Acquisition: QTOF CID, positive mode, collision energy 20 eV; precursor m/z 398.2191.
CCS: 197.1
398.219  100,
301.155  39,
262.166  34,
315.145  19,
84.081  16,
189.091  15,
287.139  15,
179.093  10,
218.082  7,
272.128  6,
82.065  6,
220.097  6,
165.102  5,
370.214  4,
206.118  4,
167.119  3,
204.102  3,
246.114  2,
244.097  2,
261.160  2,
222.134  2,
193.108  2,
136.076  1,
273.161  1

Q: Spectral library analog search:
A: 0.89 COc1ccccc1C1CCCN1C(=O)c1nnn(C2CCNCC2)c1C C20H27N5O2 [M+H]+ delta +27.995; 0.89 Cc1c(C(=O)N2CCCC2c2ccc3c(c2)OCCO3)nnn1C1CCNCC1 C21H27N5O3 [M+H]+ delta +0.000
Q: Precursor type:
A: [M+H]+
Q: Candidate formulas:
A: C21H27N5O3 (+1.1 ppm), C12H32N9O2PS (-4.8 ppm), C18H37ClNO4P (-7.7 ppm), C18H37Cl2N3S (+8.3 ppm), C18H28F5N3O (-8.6 ppm); 53 CHNOPSFCl formulas within 10 ppm
Q: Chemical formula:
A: C21H27N5O3
Q: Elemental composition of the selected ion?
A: C21H28N5O3+
Q: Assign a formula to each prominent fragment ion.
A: 315.145 C16H19N4O3+, 262.166 C13H20N5O+, 220.097 C12H14NO3+, 218.082 C12H12NO3+, 189.091 C12H13O2+, 179.093 C8H11N4O+, 84.081 C5H10N+, 82.065 C5H8N+
Q: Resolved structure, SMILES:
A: Cc1c(C(=O)N2CCCC2c2cccc3c2OCCO3)nnn1C1CCNCC1
